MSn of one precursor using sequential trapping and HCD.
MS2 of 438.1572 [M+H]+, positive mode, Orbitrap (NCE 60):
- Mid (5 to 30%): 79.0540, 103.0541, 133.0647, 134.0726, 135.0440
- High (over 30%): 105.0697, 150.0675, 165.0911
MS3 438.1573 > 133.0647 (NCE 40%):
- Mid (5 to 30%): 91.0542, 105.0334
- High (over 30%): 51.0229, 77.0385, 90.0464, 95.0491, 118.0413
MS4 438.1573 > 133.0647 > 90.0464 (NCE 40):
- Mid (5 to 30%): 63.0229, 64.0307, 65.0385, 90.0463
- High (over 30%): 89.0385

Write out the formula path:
C22H21FN5O4+ -(C13H12FN5O3)-> C9H9O+ -(C2H3O)-> C7H6+
{"formula": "C22H20FN5O4", "smiles": "COc1ccc(CCNc2ncc3c(=O)n(-c4cccc(F)c4)c(=O)[nH]c3n2)cc1OC"}
